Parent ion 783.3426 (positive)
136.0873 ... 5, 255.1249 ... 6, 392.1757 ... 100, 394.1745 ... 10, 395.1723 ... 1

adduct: [2M+H]+
neutral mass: 391.1678
formula: C18H25N5O3S
fragments: 136.0873 C7H10N3+
smiles: N(CC)(CC)C(=O)c1ccc(S(=O)(=O)NCc2nnc(C)n2C2CC2)cc1
instrument: Bruker timsTOF Pro 2
collision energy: stepped 20/40/60 eV
ccs: 274.0
